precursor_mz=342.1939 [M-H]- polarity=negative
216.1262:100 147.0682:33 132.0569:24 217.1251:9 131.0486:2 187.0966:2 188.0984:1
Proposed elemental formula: C18H25N5O2
Major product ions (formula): 216.1262 C11H14N5-; 147.0682 C7H7N4-; 132.0569 C7H6N3-
The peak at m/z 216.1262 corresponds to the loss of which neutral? C7H10O2
Structure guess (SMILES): c1(C)cn2nc(NC3CCN(C(=O)CC4CCCCO4)C3)ccc2n1
MS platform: Bruker timsTOF Pro 2
Which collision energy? 40 eV
Collision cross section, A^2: 186.0
